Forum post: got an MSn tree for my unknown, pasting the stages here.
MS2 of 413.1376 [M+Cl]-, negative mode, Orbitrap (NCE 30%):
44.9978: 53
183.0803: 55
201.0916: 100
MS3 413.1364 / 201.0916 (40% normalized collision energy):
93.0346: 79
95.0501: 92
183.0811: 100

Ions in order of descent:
C20H26ClO7-, minus C7H13ClO5 gives C13H13O2-
- Formula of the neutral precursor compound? C20H26O7
- SMILES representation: C=C1C(=O)OC2C=C(CO)CCC=C(C=O)C(O)C(OC(=O)C(C)CC)C12
